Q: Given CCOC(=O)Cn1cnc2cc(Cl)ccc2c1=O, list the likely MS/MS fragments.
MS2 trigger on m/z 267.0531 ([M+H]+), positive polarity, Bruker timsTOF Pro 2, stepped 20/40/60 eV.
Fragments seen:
[90.0343, 55]
[99.0000, 76]
[126.0110, 120]
[135.9955, 69]
[154.0062, 169]
[163.0062, 109]
[163.9901, 145]
[166.0058, 92]
[181.0171, 962]
[182.0007, 140]
[239.0226, 1000]
[267.0535, 856]
Collision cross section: 157.1
